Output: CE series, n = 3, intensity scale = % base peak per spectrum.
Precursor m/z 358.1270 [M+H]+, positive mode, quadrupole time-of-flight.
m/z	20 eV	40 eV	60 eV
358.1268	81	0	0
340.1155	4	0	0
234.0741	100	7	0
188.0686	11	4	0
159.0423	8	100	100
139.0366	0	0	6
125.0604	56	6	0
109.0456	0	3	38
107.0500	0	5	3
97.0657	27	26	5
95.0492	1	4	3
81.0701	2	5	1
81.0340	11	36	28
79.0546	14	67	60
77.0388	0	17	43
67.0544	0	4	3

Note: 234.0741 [C10H11F3NO2+] is the top peak at low CE, replaced by 159.0423 [C8H6F3+] once the energy is high.
Question: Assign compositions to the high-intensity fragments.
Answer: 234.0741 C10H11F3NO2+; 188.0686 C9H9F3N+; 159.0423 C8H6F3+; 97.0657 C6H9O+; 81.0340 C5H5O+; 79.0546 C6H7+; 77.0388 C6H5+
Question: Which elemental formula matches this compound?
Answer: C17H18F3NO4
Question: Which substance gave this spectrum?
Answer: 2-(1-{7-oxabicyclo[2.2.1]heptan-2-yl}-N-{[4-(trifluoromethyl)phenyl]methyl}formamido)acetic acid
Question: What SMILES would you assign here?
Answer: C12CCC(CC1C(=O)N(CC(=O)O)Cc1ccc(C(F)(F)F)cc1)O2
